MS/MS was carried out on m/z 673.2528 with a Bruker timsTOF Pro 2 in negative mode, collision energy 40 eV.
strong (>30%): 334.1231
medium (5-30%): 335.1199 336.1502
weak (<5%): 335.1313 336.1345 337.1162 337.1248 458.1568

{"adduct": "[2M-H]-", "formula": "C15H20ClN5O2"}
